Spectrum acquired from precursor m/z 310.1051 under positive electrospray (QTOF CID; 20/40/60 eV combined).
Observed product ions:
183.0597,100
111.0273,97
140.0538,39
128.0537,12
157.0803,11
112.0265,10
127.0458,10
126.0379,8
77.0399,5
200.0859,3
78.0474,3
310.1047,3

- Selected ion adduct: [M+H]+
- State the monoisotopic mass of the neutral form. 309.0970
- Assign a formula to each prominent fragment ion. 183.0597 C8H11N2OS+; 140.0538 C7H10NS+; 111.0273 C6H7S+
- The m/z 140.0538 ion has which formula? C7H10NS+
- What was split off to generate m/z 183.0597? C6H9NS
- Neutral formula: C14H19N3OS2
- Total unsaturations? 7
- Output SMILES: c1(CNC(=O)NCC(C)c2nc(C)cs2)ccc(C)s1
